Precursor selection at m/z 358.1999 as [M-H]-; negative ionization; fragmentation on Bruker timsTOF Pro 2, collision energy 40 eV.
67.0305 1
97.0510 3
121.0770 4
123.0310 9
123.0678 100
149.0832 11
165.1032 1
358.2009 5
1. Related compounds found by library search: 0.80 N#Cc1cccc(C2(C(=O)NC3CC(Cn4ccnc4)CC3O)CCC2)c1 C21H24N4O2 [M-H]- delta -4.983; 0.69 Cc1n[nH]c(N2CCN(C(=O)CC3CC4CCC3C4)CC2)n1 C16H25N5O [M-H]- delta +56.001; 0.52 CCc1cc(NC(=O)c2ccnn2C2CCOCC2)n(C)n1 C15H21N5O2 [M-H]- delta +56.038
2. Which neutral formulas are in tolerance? C17H25N7O2 (+0.6 ppm), C13H30FN3O7 (+1.1 ppm), C15H30N5O3P (-4.0 ppm), C18H34NO2PS (+6.7 ppm), C12H31FN5O4P (-7.2 ppm); 34 CHNOPSFCl formulas within 10 ppm
3. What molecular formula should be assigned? C17H25N7O2
4. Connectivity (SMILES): C1CN(C(=O)c2c3c(nn2C)C(C)OC(C)C3)CCN1c1nc(C)n[nH]1
